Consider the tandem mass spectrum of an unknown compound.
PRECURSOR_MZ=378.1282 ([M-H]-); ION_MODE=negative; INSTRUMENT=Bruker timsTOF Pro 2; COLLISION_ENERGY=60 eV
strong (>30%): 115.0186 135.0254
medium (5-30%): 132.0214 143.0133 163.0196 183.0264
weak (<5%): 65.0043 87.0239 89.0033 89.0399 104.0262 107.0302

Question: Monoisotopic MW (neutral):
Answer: 379.1344
Question: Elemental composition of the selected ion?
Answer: C18H18F2N3O4-
Question: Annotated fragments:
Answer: 183.0264 C9H5F2O2-; 135.0254 C8H4FO-; 115.0186 C8H3O-
Question: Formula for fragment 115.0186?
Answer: C8H3O-
Question: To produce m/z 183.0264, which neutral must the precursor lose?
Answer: C9H13N3O2
Question: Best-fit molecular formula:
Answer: C18H19F2N3O4
Question: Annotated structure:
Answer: COCCn1nc(C)c(NC(=O)c2cc3ccc(OC(F)F)cc3o2)c1C
Question: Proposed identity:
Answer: 6-(difluoromethoxy)-N-[1-(2-methoxyethyl)-3,5-dimethyl-1H-pyrazol-4-yl]-1-benzofuran-2-carboxamide
